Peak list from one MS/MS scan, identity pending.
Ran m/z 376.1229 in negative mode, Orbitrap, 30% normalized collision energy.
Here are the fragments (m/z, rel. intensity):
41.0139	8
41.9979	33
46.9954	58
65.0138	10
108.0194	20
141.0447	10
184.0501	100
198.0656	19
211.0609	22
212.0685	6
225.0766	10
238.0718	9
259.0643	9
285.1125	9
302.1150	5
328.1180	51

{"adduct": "[M-H]-", "neutral_mass": "377.1310", "precursor_ion": "C20H18N5OS-", "formula": "C20H19N5OS", "rdbe": "14", "smiles": "CSc1nn(Cc2ccccc2)c(N)c1-c1nc(-c2cccc(C)c2)no1"}
